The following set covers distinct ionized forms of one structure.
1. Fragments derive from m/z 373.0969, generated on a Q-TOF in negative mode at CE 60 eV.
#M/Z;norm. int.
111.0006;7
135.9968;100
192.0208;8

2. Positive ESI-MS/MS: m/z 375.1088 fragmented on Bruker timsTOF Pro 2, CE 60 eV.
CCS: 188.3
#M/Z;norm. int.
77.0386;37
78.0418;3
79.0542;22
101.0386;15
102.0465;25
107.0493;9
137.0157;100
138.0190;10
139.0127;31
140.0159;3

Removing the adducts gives 374.1042 from 373.0969 as [M-H]-, 374.1015 from 375.1088 as [M+H]+.
Which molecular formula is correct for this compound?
C19H19ClN2O4
Determine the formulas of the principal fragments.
from the [M-H]- precursor, 192.0208 C10H7ClNO-, 111.0006 C6H4Cl-
Can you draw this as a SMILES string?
Cc1nc(CNC(=O)C2CC3(C2)CC3C(=O)O)oc1-c1ccc(Cl)cc1
Compound:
5-({[5-(4-chlorophenyl)-4-methyl-1,3-oxazol-2-yl]methyl}carbamoyl)spiro[2.3]hexane-1-carboxylic acid
